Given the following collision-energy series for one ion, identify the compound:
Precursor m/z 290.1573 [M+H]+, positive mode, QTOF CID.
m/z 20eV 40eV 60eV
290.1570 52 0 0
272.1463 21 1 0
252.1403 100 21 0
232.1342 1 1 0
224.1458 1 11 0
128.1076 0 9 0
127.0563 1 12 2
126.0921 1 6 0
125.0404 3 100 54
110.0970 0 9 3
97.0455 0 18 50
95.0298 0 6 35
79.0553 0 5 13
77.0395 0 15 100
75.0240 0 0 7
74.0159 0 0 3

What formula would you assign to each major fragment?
272.1463 C14H20F2NO2+; 95.0298 C3H5F2O+
What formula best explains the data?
C14H21F2NO3
Proposed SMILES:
O=C(N1CCC2OCCC2C1)C(F)(F)C1(O)CCCC1
